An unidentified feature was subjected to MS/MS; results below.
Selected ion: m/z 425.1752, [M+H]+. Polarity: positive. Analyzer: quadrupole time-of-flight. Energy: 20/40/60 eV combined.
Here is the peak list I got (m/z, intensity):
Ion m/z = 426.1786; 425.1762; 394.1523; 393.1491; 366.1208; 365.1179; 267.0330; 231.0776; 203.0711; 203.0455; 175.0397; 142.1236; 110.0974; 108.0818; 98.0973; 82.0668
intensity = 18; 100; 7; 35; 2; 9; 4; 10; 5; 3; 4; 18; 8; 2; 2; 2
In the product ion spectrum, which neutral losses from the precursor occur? CH4O (methanol) to 393.1491. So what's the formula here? C20H28N2O6S. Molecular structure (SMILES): CCOC(=O)c1oc2ccc(S(=O)(=O)NCC3(COC)CCNCC3)cc2c1C.
